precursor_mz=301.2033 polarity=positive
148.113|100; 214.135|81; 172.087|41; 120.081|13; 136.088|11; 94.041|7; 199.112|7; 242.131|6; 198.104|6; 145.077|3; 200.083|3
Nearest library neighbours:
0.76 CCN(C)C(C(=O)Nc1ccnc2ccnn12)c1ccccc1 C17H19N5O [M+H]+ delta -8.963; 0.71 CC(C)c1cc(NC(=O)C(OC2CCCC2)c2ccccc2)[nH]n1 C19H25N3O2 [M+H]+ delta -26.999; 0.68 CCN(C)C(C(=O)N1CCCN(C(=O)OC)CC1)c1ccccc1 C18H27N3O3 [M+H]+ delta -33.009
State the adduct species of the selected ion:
[M+H]+
Composition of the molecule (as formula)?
C17H24N4O
What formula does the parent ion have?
C17H25N4O+
Q: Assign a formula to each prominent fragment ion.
214.135 C13H16N3+; 172.087 C10H10N3+; 148.113 C10H14N+
Enter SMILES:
CCN(C)C(C(=O)Nc1cc(C(C)C)n[nH]1)c1ccccc1
Instrument:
Bruker timsTOF Pro 2
Collision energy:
40 eV
Collision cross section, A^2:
171.9
